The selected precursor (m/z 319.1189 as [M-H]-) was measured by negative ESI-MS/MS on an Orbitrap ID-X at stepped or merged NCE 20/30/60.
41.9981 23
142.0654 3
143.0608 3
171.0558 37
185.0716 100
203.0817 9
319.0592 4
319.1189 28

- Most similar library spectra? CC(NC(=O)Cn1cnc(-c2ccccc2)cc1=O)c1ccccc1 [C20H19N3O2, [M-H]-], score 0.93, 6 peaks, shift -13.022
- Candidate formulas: C8H22FN4O6P (+0.2 ppm), C17H20O6 (+0.6 ppm), C18H16N4O2 (-3.6 ppm), C10H18ClFN8O (-4.5 ppm); 28 CHNOPSFCl formulas within 5 ppm
- Molecular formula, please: C18H16N4O2
- Peak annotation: 185.0716 C11H9N2O-, 171.0558 C10H7N2O-, 41.9981 CNO-
- Equivalents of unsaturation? 13
- Notes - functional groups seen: amide, benzene ring, pyridine, pyrimidine
- Proposed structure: c1cccc(-c2cc(=O)n(CC(=O)Nc3ncccc3C)cn2)c1
